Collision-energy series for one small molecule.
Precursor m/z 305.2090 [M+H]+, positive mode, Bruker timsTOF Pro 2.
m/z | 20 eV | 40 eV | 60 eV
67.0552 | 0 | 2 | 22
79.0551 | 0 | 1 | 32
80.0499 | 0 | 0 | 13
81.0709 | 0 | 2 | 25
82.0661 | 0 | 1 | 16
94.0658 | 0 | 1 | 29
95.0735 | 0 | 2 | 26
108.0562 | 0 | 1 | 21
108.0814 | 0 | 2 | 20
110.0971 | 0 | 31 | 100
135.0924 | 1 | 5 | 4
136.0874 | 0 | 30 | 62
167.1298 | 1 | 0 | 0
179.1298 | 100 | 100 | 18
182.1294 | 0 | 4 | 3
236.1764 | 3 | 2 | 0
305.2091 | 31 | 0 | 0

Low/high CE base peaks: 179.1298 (C9H15N4+) / 110.0971 (C7H12N+).
Write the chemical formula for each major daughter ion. 179.1298 C9H15N4+; 136.0874 C7H10N3+; 110.0971 C7H12N+; 108.0814 C7H10N+; 108.0562 C5H6N3+; 95.0735 C6H9N+; 94.0658 C6H8N+; 82.0661 C5H8N+
Candidate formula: C15H24N6O
In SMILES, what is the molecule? CC(C)(C)c1nc(CN2CCCC(Cn3cncn3)C2)no1
Molecule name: 1-[(5-tert-butyl-1,2,4-oxadiazol-3-yl)methyl]-3-[(1H-1,2,4-triazol-1-yl)methyl]piperidine
